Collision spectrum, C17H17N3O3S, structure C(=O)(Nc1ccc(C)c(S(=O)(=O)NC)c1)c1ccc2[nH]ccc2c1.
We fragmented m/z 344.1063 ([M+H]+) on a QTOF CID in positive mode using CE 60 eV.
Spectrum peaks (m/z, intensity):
ABUNDANT: 116.050 [C8H6N+],144.045 [C9H6NO+]
LESS ABUNDANT: 89.039 [C7H5+],118.065 [C8H8N+],203.073,204.079,205.079,206.084
LOW ABUNDANCE: 77.039 [C6H5+],91.055 [C7H7+],219.092 [C15H11N2+],234.079 [C15H10N2O+]
